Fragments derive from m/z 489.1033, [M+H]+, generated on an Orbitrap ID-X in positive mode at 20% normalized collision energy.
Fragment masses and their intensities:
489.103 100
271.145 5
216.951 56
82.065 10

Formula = C23H25IN2O2
Name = mAChR-IN-1
Smiles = O=C1CCC(c2ccccc2)(C2CCN(Cc3ccc(I)cc3)CC2)C(=O)N1
